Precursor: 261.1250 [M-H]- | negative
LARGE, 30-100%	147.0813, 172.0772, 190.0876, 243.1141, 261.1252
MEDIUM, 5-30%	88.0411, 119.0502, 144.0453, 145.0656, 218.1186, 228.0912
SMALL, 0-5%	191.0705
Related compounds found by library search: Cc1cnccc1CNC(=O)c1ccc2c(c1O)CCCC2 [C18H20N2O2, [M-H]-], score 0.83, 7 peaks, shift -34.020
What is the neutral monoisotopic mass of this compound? 262.1317
What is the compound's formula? C14H18N2O3
Which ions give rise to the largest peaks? 243.1141 C14H15N2O2-, 190.0876 C11H12NO2-, 172.0772 C11H10NO-
Which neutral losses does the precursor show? H2O (water) to 243.1141
Chemical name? 2-[1-(3-hydroxy-5,6,7,8-tetrahydronaphthalen-2-yl)-N-methylformamido]acetamide
Candidate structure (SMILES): CN(CC(N)=O)C(=O)c1cc2c(cc1O)CCCC2
Instrument: Bruker timsTOF Pro 2
CE: stepped 20/40/60 eV
Collision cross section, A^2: 164.1
